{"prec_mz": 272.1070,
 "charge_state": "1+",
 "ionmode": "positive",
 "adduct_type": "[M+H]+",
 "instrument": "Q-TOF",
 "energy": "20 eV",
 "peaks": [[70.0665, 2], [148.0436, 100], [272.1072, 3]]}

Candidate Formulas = C11H17N3O3S (+2.4 ppm), C8H16ClF2N5O (-5.2 ppm), C10H20Cl2FN3 (-7.8 ppm); 27 CHNOPSFCl formulas within 10 ppm
Formula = C11H17N3O3S
Fragments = 148.0436 C5H10NO2S+
Diagnostic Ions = 70.0665 = pyrrolinium (proline/pyrrolidine immonium)
Smiles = CC1CC1c1nc(C2CCCN2S(C)(=O)=O)no1
